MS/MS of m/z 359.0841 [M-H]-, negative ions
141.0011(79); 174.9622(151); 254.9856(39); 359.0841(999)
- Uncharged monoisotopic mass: 360.0911
- What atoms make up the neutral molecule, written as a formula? C15H21ClN2O4S
- Functional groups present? amide, alcohol, sulfonamide, benzene ring, aryl chloride
- Write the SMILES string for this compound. CC(NS(=O)(=O)c1ccc(Cl)cc1)C(=O)NCC1(O)CCCC1
- Instrument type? Orbitrap ID-X
- Collision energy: NCE 20%
